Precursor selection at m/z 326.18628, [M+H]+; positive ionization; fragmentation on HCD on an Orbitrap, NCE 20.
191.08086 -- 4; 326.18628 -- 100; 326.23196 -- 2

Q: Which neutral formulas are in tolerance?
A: C19H23N3O2 (-0.1 ppm), C11H27N5O4S (+1.9 ppm), C12H23N9S (-2.2 ppm), C14H26F3N3S (-2.9 ppm); 13 CHNOPSFCl formulas within 5 ppm
Q: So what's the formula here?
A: C19H23N3O2
Q: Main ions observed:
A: 191.08086 C10H11N2O2+
Q: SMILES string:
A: O=C(Cn1cnc2c(c1=O)CCCC2)NCCCc1ccccc1
